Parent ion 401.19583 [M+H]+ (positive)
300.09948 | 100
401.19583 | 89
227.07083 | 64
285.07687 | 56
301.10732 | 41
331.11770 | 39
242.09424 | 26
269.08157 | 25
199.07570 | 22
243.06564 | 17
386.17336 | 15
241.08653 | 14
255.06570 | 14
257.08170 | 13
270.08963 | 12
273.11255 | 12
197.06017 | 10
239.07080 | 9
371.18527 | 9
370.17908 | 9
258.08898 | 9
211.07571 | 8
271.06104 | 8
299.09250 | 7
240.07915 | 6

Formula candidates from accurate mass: C23H28O6 (-0.1 ppm), C18H29ClN4O4 (+2.1 ppm), C14H22F2N10O2 (-2.4 ppm), C18H37ClO3S2 (+3.2 ppm); 49 CHNOPSFCl formulas within 5 ppm
Give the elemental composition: C23H28O6
What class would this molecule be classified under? Hydrolyzable tannins
Please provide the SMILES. COc1cc2c(c(OC)c1OC)-c1c(cc3c(c1OC)OCO3)CC(C)C(C)C2
Predominant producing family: Schisandraceae
Instrument: Orbitrap ID-X
CE: NCE 20/30/60 merged
